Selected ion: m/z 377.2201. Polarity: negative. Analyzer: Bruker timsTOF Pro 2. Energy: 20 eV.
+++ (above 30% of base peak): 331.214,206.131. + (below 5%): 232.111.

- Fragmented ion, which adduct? [M+HCOO]-
- Elemental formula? C18H28N4O2
- Precursor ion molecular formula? C19H29N4O4-
- Major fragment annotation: 331.214 C18H27N4O2-, 206.131 C11H16N3O-
- Losses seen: CH2O2 (formic acid from the adduct) to 331.214
- What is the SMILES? CC(N)c1ccc(C(=O)NCCNC(=O)NC2CCCCC2)cc1
- Library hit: 4-(1-aminoethyl)-N-{2-[(cyclohexylcarbamoyl)amino]ethyl}benzamide
